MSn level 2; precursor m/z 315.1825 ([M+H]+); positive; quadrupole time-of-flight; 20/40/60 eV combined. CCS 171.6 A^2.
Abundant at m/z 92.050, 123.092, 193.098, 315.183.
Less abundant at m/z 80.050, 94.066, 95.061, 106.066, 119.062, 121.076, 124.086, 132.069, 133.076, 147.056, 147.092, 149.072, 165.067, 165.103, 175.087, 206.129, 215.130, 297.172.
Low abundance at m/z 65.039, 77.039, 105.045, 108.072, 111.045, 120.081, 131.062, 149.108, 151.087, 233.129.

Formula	C17H22N4O2
Fragments	193.098 C10H13N2O2+, 175.087 C10H11N2O+, 165.067 C8H9N2O2+, 147.092 C9H11N2+, 123.092 C7H11N2+, 121.076 C7H9N2+, 95.061 C5H7N2+, 92.050 C6H6N+
Smiles	Cc1cccnc1N(C)C(=O)C1CCCOC1c1ccnn1C
